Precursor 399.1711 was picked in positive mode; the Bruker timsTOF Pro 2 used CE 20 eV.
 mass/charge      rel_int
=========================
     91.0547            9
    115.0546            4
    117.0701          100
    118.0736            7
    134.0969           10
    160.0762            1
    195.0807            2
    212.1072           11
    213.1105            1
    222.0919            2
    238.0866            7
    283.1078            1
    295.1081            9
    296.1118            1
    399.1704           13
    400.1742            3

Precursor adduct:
[M+H]+
Formula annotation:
C25H22N2O3
Substructure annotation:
amide, benzene ring
Structure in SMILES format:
O=C(NCC1Cc2ccccc21)C(=O)Nc1cccc(-c2ccc3c(c2)CCO3)c1
